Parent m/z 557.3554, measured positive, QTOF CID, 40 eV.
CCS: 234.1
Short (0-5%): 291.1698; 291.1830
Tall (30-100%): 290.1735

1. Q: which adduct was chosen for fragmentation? [2M+Na]+
2. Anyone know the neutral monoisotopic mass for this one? 267.1834
3. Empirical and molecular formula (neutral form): C15H25NO3
4. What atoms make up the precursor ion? C30H50N2NaO6+
5. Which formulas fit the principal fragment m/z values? 290.1735 C15H25NNaO3+
